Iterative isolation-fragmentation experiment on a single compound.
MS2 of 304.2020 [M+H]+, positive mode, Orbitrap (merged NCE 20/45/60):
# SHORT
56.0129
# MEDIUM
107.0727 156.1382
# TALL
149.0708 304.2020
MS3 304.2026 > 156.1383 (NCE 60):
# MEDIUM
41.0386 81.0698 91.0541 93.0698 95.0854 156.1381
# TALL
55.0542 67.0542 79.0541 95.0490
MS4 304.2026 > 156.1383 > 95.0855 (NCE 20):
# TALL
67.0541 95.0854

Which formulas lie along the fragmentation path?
C17H26N3O2+ -(C8H8N2O)-> C9H18NO+ -(C2H7NO)-> C7H11+
- Predicted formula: C17H25N3O2
- Deduced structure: Cc1cncc(CNC(=O)N2CCCC3(CCOCC3)C2)c1
